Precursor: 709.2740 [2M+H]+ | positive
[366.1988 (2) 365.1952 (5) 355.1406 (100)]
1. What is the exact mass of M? 354.1328
2. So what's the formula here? C18H18N4O4
3. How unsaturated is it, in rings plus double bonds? 12
4. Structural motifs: carboxylic acid; amide; benzene ring; piperidine
5. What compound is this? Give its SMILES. O=C(Nc1cccc(C(=O)N2CCCCC2C(=O)O)c1)c1cnccn1
6. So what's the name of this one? 1-[3-(pyrazine-2-amido)benzoyl]piperidine-2-carboxylic acid
7. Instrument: Bruker timsTOF Pro 2
8. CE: 20 eV
9. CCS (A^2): 257.9
